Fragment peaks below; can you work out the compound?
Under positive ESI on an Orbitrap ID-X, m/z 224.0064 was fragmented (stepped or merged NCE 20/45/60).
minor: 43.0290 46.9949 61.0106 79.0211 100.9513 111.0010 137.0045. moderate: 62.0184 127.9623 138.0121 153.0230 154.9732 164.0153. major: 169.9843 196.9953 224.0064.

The [M+H]+ assignment implies a neutral mass of 224.0064 - 1.0073 = 222.9991 Da.
With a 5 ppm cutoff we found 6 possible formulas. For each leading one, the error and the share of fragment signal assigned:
C8H11Cl2NS +0.9 ppm, 54%
C5H6ClN3O5 -2.1 ppm, 21%
C7H5N5S2 +2.2 ppm, 98%
C6H7ClFN3OS +4.0 ppm, 90%
Fragment-based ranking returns C7H5N5S2; error = +2.2 ppm, RDBE = 8.
Fragment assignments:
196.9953 C6H5N4S2+, loss of hydrogen cyanide (CHN)
169.9843 C5H4N3S2+, loss of C2H2N2
164.0153 C6H4N4S+, loss of CH2NS
154.9732 C5H3N2S2+, loss of C2H3N3
138.0121 C5H4N3S+, loss of C2H2N2S
Structure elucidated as Nc1nc(N)c(SC#N)cc1SC#N; its formula is C7H5N5S2.
